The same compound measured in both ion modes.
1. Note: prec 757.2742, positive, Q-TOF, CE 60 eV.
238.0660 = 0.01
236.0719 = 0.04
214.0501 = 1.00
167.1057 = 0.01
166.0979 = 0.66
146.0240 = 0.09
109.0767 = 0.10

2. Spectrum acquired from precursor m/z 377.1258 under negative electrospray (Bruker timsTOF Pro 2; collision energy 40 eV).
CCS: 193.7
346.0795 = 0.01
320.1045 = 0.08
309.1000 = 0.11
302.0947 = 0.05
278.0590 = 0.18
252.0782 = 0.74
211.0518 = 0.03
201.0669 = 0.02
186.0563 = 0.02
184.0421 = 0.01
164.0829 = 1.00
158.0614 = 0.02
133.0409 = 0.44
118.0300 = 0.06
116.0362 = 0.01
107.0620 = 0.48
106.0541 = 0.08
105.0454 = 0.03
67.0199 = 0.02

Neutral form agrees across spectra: 378.1335 from 757.2742 as [2M+H]+; 378.1331 from 377.1258 as [M-H]-.
1. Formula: C20H18N4O4
2. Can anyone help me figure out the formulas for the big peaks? from the [2M+H]+ precursor, 214.0501 C12H8NO3+, 166.0979 C8H12N3O+, 146.0240 C8H4NO2+, 109.0767 C6H9N2+
3. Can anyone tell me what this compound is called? N-[2-({4-[(methylcarbamoyl)amino]phenyl}carbamoyl)phenyl]furan-2-carboxamide
4. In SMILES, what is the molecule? CNC(=O)Nc1ccc(NC(=O)c2ccccc2NC(=O)c2ccco2)cc1
